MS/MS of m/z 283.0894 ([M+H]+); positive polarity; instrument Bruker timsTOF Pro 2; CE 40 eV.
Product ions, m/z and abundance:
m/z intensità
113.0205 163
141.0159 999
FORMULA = C13H12F2N2O3
PRECURSOR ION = C13H13F2N2O3+
FRAGMENTS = 141.0159 C7H3F2O+; 113.0205 C6H3F2+
SMILES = CCN(C(=O)c1ccc(F)cc1F)C1CC(=O)NC1=O
NAME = N-(2,5-dioxopyrrolidin-3-yl)-N-ethyl-2,4-difluorobenzamide
